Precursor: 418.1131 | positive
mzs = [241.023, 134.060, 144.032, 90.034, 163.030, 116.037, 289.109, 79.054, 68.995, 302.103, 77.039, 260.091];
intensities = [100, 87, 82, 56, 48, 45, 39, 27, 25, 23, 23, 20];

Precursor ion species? [M+H]+. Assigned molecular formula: C19H14F3N5O3. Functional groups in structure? amide, benzene ring, furan, pyrazole, trifluoromethyl. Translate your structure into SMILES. Cc1ccc(-c2n[nH]c(NC(=O)c3cccc(-c4noc(C(F)(F)F)n4)c3)c2C)o1. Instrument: Bruker timsTOF Pro 2. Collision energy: 60 eV. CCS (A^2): 202.1.
